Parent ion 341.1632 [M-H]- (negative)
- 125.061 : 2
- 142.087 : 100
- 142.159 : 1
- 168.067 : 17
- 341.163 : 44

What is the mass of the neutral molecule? 342.1692
Formulas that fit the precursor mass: C18H22N4O3 (+3.8 ppm), C15H26N4O3S (-6.1 ppm), C15H23F5N2O (-7.5 ppm), C23H22N2O (-8.0 ppm), C12H27FN4O4S (-9.4 ppm); 46 CHNOPSFCl formulas within 10 ppm
Deduce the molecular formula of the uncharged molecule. C18H22N4O3
Annotated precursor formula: C18H21N4O3-
What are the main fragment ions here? 168.067 C8H10NO3-; 142.087 C7H12NO2-
Present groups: carboxylic acid, urea, benzene ring, pyrazole
Assigned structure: O=C(Nc1cnn(Cc2ccccc2)c1)NC1CCC(C(=O)O)CC1
Which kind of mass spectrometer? Bruker timsTOF Pro 2
Collision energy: 20 eV
CCS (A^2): 182.5
